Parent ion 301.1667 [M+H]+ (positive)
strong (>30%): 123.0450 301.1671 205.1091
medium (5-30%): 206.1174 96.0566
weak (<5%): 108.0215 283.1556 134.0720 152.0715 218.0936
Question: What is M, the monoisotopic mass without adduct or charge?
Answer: 300.1586
Question: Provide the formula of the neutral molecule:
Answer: C16H20N4O2
Question: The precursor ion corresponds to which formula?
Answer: C16H21N4O2+
Question: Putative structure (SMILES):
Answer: CCc1ccc(C(=O)N2CCC(Nc3cccnn3)CC2)o1
Question: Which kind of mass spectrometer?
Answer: Bruker timsTOF Pro 2
Question: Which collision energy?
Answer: stepped 20/40/60 eV
Question: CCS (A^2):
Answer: 169.7
